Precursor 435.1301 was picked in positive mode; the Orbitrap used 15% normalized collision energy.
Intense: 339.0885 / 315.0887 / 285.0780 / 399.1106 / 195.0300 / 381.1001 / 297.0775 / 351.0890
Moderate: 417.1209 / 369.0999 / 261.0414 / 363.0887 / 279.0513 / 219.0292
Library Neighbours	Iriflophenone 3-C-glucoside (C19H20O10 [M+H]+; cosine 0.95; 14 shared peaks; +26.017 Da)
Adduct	[M+H]+
Candidate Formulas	C15H21ClF2N8OS (+2.9 ppm), C16H26Cl2F6O2 (+3.3 ppm), C13H24ClF5N2O6 (-3.4 ppm), C21H22O10 (+3.5 ppm), C12H25ClFN6O6P (-4.0 ppm); 134 CHNOPSFCl formulas within 5 ppm
Formula	C21H22O10
Fragments	399.1106 C21H19O8+, 339.0885 C19H15O6+, 315.0887 C17H15O6+, 285.0780 C16H13O5+, 195.0300 C9H7O5+
Neutral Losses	H4O2 (two waters) to 399.1106
Smiles	O=C1CC(c2ccc(O)cc2)Oc2cc(O)c(C3OC(CO)C(O)C(O)C3O)c(O)c21
Name	Naringenin-6-C-glucoside
